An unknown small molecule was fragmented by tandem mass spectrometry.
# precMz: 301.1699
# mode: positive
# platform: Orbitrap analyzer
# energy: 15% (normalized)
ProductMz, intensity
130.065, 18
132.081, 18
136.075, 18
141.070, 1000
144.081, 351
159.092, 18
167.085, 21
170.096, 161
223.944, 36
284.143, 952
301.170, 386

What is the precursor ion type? [M+H]+. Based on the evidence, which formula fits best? C21H20N2. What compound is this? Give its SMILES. c1ccc2c(CNCCc3c[nH]c4ccccc34)cccc2c1. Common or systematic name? 2-(1H-indol-3-yl)-N-(naphthalen-1-ylmethyl)ethanamine.
